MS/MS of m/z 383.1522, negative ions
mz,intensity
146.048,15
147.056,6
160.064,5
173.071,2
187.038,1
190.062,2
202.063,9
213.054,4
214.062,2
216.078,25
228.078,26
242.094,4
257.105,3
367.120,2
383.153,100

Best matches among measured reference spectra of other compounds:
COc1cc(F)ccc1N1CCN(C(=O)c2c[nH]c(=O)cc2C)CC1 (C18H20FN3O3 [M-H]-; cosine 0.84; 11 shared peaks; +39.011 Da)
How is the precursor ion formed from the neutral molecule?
[M-H]-
Neutral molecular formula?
C20H21FN4O3
Structure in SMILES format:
Fc1ccc(N2CCN(C(=O)c3ccc4[nH]c(=O)n(C)c4c3)CC2)c(OC)c1
Can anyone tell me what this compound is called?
6-[4-(4-fluoro-2-methoxyphenyl)piperazine-1-carbonyl]-1-methyl-2,3-dihydro-1H-1,3-benzodiazol-2-one
Which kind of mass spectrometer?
Bruker timsTOF Pro 2
CE:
stepped 20/40/60 eV
Collision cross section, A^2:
203.0
